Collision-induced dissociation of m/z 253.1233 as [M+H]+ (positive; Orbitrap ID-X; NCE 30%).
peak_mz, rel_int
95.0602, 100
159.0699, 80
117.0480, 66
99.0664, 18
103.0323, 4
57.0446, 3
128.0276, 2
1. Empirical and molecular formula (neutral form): C10H16N6S
2. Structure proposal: CN=C(NC#N)NCCSCc1nc[nH]c1C
3. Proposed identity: cimetidine
